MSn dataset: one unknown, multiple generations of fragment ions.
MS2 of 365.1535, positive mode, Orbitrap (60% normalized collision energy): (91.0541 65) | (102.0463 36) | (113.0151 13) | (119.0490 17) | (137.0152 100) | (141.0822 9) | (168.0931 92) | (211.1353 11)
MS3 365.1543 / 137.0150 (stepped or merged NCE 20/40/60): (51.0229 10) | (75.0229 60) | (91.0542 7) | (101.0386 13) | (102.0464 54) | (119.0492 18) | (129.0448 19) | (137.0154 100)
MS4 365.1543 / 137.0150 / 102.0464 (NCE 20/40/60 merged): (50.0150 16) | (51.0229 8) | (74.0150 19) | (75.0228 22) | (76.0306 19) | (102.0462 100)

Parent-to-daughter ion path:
C18H23ClFN4O+, minus C10H17FN4O gives C8H6Cl+, minus Cl gives C8H6+
- What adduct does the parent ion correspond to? [M+H]+
- Which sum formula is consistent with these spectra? C18H22ClFN4O
- Which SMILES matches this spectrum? CCc1ncnc(N2CCN(C(CO)c3ccc(Cl)cc3)CC2)c1F
